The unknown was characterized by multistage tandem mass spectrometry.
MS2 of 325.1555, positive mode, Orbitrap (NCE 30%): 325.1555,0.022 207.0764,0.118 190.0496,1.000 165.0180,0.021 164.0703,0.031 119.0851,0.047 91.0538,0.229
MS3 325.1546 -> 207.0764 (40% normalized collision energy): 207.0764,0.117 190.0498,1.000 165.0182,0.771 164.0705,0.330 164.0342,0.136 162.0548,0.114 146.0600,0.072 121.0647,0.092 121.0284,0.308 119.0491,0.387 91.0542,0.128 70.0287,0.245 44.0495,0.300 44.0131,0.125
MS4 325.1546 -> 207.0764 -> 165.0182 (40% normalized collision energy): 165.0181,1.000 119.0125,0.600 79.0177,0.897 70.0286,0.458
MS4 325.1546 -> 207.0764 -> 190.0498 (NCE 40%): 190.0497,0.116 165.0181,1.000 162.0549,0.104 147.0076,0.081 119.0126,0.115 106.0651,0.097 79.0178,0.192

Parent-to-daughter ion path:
C19H21N2O3+ -(C9H10)-> C10H11N2O3+ -(H3N)-> C10H8NO3+
1. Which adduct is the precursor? [M+H]+
2. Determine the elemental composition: C19H20N2O3
3. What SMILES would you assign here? CC(CNC(=O)c1ccc2c(c1)C(=O)NCCO2)c1ccccc1
4. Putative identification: 5-oxo-N-(2-phenylpropyl)-2,3,4,5-tetrahydro-1,4-benzoxazepine-7-carboxamide
